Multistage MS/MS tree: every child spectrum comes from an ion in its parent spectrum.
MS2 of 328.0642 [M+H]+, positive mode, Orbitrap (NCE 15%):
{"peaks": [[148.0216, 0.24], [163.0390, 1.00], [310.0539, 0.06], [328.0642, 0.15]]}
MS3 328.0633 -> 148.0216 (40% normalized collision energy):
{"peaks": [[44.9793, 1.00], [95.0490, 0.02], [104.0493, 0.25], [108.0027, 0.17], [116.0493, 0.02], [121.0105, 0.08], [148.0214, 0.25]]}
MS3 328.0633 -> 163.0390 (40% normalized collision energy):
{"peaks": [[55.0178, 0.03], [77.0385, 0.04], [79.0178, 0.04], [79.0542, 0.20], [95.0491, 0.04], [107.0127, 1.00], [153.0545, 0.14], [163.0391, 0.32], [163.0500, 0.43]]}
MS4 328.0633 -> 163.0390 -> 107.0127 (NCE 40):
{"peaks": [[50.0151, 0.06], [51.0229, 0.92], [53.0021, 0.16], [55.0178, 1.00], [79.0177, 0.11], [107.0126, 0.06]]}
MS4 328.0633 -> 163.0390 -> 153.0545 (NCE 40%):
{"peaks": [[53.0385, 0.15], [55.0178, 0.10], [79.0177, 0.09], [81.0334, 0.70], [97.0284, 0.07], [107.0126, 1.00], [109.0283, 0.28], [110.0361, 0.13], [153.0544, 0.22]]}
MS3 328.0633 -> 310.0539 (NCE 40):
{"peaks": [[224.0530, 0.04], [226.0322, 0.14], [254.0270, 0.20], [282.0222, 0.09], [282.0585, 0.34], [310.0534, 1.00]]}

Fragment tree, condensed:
C17H14NO4S+ -(C9H8O4)-> C8H6NS+
C17H14NO4S+ -(C8H7NOS)-> C9H7O3+ -(C3H4O)-> C6H3O2+
C17H14NO4S+ -(H2O)-> C17H12NO3S+
formula: C17H13NO4S
smiles: O=C(OCc1nc2ccccc2s1)c1ccc2c(c1)OCCO2
